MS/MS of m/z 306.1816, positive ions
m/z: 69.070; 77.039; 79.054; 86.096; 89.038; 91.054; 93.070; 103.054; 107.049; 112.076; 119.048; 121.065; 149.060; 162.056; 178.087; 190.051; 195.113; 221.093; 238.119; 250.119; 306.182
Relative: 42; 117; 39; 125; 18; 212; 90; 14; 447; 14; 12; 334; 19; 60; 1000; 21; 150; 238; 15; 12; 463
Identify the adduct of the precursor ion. [M+H]+. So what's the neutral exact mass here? 305.1739. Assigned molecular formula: C16H23N3O3. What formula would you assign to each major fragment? 221.093 C11H13N2O3+, 178.087 C10H12NO2+, 121.065 C8H9O+, 107.049 C7H7O+, 91.054 C7H7+. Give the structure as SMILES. c1c(CNC(=O)NCC2CC2C)cccc1OCC(=O)NC. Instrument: Bruker timsTOF Pro 2. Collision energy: 20/40/60 eV combined. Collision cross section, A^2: 169.3.
